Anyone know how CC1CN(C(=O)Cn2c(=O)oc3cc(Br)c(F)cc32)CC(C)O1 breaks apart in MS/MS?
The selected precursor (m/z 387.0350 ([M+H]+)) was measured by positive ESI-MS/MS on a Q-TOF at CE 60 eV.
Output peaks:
94.022 26
98.098 7
112.033 4
121.033 100
152.934 2
172.940 66
199.951 26
200.947 31
243.941 14
CCS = 179.9
